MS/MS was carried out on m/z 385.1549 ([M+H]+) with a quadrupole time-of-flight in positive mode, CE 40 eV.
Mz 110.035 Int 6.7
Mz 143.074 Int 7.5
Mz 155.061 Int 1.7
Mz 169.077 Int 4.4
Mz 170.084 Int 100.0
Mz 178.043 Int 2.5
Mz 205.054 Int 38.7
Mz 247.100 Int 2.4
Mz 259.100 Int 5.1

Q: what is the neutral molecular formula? C19H21ClN6O. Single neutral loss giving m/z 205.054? C8H12N4O. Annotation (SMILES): Cn1cnc(C(=O)N2Cc3cnn(-c4ccccc4Cl)c3CC(C)(C)C2)n1.
